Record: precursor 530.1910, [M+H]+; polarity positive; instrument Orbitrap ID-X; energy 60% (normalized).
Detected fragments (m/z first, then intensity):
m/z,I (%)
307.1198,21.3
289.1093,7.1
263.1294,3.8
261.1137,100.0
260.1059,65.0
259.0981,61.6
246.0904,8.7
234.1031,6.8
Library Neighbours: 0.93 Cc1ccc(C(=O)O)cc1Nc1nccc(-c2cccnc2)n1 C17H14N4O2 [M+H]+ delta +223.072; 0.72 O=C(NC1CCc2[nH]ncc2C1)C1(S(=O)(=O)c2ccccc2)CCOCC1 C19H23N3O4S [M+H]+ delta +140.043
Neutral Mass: 529.1838
Candidate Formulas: C28H22F3N7O (-0.1 ppm), C20H33ClFN3O10 (-0.2 ppm), C21H40Cl2F3NO2S2 (+1.4 ppm), C19H30F3N5O7S (+3.6 ppm); 209 CHNOPSFCl formulas within 5 ppm
Formula: C28H22F3N7O
Precursor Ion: C28H23F3N7O+
Class: Benzene and substituted derivatives / Anilides
Smiles: Cc1cn(-c2cc(NC(=O)c3ccc(C)c(Nc4nccc(-c5cccnc5)n4)c3)cc(C(F)(F)F)c2)cn1
Name: Nilotinib
